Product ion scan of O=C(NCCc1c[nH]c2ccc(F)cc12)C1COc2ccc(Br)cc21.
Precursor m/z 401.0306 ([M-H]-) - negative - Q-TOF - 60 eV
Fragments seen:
78.9197[100] 196.9609[14] 177.0841[6] 147.0484[5]
